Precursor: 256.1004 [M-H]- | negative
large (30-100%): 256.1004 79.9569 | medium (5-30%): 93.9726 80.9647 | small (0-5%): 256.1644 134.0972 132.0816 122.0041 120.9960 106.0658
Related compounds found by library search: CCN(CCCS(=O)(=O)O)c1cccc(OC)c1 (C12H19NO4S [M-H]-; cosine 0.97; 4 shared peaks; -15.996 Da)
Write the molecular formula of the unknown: C12H19NO3S
Formula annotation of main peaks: 134.0972 C9H12N-, 93.9726 CH2O3S-, 80.9647 HO3S-, 79.9569 O3S-
How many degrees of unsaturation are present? 4
Which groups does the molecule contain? aniline nitrogen, sulfonic acid, benzene ring
Proposed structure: CCN(CCCS(=O)(=O)O)c1cccc(C)c1
Instrument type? Orbitrap ID-X
Energy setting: stepped or merged NCE 20/45/60
